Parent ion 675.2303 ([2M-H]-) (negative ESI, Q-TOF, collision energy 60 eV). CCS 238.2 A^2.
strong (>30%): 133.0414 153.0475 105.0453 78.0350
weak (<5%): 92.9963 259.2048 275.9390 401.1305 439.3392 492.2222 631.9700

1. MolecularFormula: C15H16F2N4O3
2. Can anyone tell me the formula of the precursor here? C30H31F4N8O6-
3. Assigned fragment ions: 153.0475 C7H6FN2O-; 105.0453 C6H5N2-; 78.0350 C5H4N-
4. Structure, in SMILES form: Cc1noc(C2CC2)c1NC(=O)Nc1cccnc1OCC(F)F
